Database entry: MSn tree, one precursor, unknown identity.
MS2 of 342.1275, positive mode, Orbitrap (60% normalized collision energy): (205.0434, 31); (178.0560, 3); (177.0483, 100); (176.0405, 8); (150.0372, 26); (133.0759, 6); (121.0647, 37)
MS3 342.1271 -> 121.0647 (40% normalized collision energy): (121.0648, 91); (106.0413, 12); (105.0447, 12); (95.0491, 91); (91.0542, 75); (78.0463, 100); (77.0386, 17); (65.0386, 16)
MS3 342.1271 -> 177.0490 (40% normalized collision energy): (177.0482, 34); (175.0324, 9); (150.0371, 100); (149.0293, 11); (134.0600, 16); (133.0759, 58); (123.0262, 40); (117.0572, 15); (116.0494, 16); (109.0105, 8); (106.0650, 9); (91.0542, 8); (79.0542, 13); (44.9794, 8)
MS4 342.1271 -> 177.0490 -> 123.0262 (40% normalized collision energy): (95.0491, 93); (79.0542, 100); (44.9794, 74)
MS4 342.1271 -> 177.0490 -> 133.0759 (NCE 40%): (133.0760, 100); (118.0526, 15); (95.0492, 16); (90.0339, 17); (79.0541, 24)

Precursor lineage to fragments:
C18H20N3O2S+ -(C10H11N3OS)-> C8H9O+
C18H20N3O2S+ -(C9H11NO2)-> C9H9N2S+ -(C2H2N2)-> C7H7S+
C18H20N3O2S+ -(C9H11NO2)-> C9H9N2S+ -(CS)-> C8H9N2+
- Adduct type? [M+H]+
- Deduce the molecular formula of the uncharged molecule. C18H19N3O2S
- SMILES: COc1ccc(CNC(=O)c2sc3nc(C)cc(C)c3c2N)cc1
